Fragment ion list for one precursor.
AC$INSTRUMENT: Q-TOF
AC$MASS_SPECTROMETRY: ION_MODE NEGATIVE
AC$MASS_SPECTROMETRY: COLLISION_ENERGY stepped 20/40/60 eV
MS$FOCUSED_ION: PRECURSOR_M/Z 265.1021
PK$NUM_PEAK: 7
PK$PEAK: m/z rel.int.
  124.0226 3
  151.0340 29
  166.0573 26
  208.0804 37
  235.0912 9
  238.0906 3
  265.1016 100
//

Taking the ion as [M-H]-, the neutral mass is 265.1021 + 1.0073 = 266.1094 Da.
Candidates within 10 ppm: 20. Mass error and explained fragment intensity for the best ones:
C13H18N2O2S +1.8 ppm, 100%
C10H19FN2O3S -2.5 ppm, 27%
C12H20ClFO3 +3.3 ppm, 32%
C8H19ClN6S +5.0 ppm, 64%
Flag: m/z 235.0912 has no C8H19ClN6S-derived formula; C13H18N2O2S gives C12H15N2OS-.
C13H18N2O2S is favoured by the fragmentation data (+1.8 ppm; RDBE 6).
Observed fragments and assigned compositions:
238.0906 C12H16NO2S-, loss of hydrogen cyanide (CHN)
235.0912 C12H15N2OS-, loss of formaldehyde (CH2O)
208.0804 C11H14NOS-, loss of C2H3NO
166.0573 C8H10N2S-, loss of C5H7O2
151.0340 C7H7N2S-, loss of C6H10O2
124.0226 C6H6NS-, loss of C7H11NO2
The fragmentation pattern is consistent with CC1(C(=O)Nc2nc3c(s2)CCC3(C)C)COC1, formula C13H18N2O2S.
